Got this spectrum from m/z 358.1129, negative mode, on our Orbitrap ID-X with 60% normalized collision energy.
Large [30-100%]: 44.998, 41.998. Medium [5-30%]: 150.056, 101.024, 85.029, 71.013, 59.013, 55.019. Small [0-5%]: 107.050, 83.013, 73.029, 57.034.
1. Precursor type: [M+HCOO]-
2. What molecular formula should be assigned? C14H19NO7
3. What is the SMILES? NC(=O)C(OC1OC(CO)C(O)C(O)C1O)c1ccccc1
